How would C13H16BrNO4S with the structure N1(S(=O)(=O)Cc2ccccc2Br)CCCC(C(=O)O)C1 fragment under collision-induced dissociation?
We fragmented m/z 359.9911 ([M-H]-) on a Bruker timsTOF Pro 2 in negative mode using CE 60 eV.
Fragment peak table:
peak_list = [(63.9614,0.079,"O2S-"),(64.9696,0.085,"HO2S-"),(78.9186,1.000,"Br-"),(79.9580,0.031,"O3S-"),(91.9809,0.143,"CH2NO2S-"),(128.0720,0.907,"C6H10NO2-")]
